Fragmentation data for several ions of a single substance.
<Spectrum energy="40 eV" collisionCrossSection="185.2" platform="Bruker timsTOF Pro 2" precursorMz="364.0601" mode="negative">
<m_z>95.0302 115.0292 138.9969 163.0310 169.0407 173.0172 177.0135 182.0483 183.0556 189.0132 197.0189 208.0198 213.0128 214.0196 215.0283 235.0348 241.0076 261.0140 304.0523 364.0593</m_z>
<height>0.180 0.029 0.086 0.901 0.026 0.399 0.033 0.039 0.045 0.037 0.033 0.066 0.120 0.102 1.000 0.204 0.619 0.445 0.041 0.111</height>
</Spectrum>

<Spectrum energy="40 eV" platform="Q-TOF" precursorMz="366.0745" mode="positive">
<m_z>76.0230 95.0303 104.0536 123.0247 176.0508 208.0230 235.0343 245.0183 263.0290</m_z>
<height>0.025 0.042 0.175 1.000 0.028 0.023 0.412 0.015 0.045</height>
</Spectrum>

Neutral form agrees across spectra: 365.0674 from 364.0601 as [M-H]-, 365.0672 from 366.0745 as [M+H]+.
Predicted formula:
C16H16FN3O2S2
Fragmentation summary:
from the [M+H]+ precursor, 263.0290 C12H8FN2O2S+; 235.0343 C11H8FN2OS+; 123.0247 C7H4FO+; 104.0536 C4H10NS+; 95.0303 C6H4F+
Molecular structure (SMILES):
O=C(Nc1nc(CC(=O)N2CCSCC2)cs1)c1ccccc1F
Which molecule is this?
2-fluoro-N-{4-[2-oxo-2-(thiomorpholin-4-yl)ethyl]-1,3-thiazol-2-yl}benzamide
